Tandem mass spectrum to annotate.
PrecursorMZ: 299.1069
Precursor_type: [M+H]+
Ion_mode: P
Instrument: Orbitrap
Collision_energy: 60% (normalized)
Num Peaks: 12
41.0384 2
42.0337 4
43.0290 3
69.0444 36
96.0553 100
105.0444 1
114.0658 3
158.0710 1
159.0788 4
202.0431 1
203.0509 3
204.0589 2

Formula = C14H14N6S
Smiles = Cc1cc(SCc2cnn(C)n2)nc(-c2ccccn2)n1
